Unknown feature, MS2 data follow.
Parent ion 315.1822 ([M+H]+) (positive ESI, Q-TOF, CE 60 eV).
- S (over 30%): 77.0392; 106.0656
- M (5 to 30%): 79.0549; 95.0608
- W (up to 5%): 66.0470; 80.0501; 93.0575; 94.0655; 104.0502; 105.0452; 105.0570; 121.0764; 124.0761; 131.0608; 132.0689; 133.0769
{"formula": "C17H22N4O2", "smiles": "CCc1ccnc(C(=O)N2CC(CO)C(c3cnn(C)c3)C2)c1"}
